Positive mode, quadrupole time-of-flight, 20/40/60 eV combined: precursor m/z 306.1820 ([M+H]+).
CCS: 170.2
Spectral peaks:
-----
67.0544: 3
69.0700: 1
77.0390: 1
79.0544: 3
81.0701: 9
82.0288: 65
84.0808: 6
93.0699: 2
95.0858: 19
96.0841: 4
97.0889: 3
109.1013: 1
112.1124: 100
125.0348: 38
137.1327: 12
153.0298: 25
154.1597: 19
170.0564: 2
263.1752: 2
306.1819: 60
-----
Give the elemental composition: C16H23N3O3. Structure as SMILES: C=CCC1N(C(=O)Cn2ccc(=O)[nH]c2=O)CCCC1(C)C.
